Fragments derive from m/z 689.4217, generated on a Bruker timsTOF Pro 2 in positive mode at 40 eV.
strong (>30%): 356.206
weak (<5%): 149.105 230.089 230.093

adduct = [2M+Na]+
formula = C17H27N5O2
fragments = 356.206 C17H27N5NaO2+
smiles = C(C)(C)C(NC(=O)N1CCN(C2CC2)CC1)c1nc(C2CC2)no1
